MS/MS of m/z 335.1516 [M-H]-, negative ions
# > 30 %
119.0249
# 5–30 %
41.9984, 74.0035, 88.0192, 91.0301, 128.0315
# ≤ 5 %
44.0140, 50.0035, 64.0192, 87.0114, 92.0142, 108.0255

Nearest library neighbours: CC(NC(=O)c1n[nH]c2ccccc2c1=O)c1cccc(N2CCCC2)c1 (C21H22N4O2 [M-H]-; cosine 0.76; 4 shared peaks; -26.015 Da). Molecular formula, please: C19H20N4O2. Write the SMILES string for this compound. Cc1cccc(NC(=O)N2CCC(Oc3ncccc3C#N)CC2)c1. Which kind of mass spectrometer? Orbitrap ID-X, MSn scans merged into one pseudo-MS2. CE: NCE 15/20/40/60 merged.
